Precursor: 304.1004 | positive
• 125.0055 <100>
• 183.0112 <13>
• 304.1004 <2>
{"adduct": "[M+H]+", "neutral_mass": "303.0929", "formula": "C16H17NO3S", "precursor_ion": "C16H18NO3S+", "fragments": "183.0112 C8H7O3S+, 125.0055 C6H5OS+", "rdbe": "9", "groups": "ester, amide, benzene ring, thiophene", "smiles": "Cc1ccc(C(=O)OCC(=O)NCCc2ccccc2)s1", "instrument": "Orbitrap ID-X", "collision_energy": "15% (normalized)"}
